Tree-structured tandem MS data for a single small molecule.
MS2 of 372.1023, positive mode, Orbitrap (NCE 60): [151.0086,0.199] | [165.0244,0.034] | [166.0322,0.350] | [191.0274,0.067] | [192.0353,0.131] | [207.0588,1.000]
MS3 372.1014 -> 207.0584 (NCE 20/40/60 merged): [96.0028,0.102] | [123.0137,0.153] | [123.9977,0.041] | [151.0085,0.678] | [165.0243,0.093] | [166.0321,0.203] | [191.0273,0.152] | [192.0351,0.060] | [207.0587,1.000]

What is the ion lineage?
C18H18N3O4S+ -(C8H7NO3)-> C10H11N2OS+
Adduct: [M+H]+
Formula: C18H17N3O4S
Smiles: COc1cccc2sc(N(C)CC(=O)Nc3ccc4c(c3)OCO4)nc12
